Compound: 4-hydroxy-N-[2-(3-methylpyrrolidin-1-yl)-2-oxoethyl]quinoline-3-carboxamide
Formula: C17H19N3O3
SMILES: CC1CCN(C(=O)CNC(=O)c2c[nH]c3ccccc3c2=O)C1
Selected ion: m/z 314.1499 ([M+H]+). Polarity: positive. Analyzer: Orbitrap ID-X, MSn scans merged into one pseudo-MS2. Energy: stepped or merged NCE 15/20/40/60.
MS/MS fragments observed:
# Product m/z;abundance
63.0229;0.14
89.0386;0.52
116.0495;0.47
144.0444;0.33
172.0394;0.82
190.0501;1.00
201.0660;0.93
229.0612;0.53
